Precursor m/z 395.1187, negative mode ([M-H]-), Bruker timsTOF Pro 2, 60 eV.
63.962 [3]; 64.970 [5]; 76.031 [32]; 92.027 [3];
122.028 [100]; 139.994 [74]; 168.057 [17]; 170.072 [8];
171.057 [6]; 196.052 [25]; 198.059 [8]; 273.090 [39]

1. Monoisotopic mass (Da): 396.1256
2. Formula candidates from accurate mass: C15H23F2N2O6P (-0.5 ppm), C20H20N4O3S (+0.9 ppm), C13H26ClN6O2PS (-1.1 ppm), C16H19F2N6O2P (-3.9 ppm), C13H27Cl2FN2O6 (+7.5 ppm); 170 CHNOPSFCl formulas within 10 ppm
3. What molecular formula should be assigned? C20H20N4O3S
4. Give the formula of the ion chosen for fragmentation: C20H19N4O3S-
5. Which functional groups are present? amide, sulfonamide, benzene ring, pyridine
6. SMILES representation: CC(C)NS(=O)(=O)c1ccc(C(=O)Nc2ccc(-c3ccccn3)cn2)cc1
